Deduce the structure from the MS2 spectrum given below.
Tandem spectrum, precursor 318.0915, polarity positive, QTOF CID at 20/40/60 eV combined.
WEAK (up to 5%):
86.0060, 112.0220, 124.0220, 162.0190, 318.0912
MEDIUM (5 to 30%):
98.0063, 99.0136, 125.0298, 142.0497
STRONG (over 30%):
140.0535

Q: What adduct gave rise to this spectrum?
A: [M+H]+
Q: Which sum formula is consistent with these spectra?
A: C15H15N3O3S
Q: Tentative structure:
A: CCC(C)(NC(=O)c1cc(-c2ccco2)on1)c1nccs1
